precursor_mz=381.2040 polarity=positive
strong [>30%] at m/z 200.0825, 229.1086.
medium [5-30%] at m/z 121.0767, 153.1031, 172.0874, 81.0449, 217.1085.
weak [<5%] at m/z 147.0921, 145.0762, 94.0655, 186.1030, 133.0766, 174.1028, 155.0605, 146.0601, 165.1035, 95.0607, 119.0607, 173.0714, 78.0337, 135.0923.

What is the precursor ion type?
[M+H]+
Candidate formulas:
C20H24N6O2 (+1.7 ppm), C19H37ClOS2 (-1.9 ppm), C12H28F4N6OS (-3.7 ppm), C13H29N6O5P (+7.9 ppm); 63 CHNOPSFCl formulas within 10 ppm
MolecularFormula:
C20H24N6O2
Top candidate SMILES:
CCc1c(C(=O)NCC2CCCOC2c2cn[nH]c2)cnn1-c1ccccn1
Which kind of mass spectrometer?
Bruker timsTOF Pro 2
Collision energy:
40 eV
CCS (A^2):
186.8
